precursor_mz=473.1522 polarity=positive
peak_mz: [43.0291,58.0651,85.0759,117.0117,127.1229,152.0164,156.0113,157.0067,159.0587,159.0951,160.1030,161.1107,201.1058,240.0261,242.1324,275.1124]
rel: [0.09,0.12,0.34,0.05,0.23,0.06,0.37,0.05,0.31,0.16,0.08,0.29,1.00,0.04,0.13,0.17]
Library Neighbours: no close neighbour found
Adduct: [M+H]+
Formula: C19H28N4O6S2
Fragments: 242.1324 C11H20N3OS+, 201.1058 C9H17N2OS+, 161.1107 C7H17N2S+, 159.0951 C7H15N2S+, 159.0587 C6H11N2OS+, 156.0113 C6H6NO2S+, 127.1229 C7H15N2+, 85.0759 C4H9N2+
Class: Organoheterocyclic compounds > Lactams > Beta lactams
Smiles: CC(=O)OCC1=C(C(=O)O)N2C(=O)C(NC(=O)CSC(=NC(C)C)NC(C)C)C2SC1
Name: Cefathiamidine
Instrument: Orbitrap ID-X
Collision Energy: 30% (normalized)
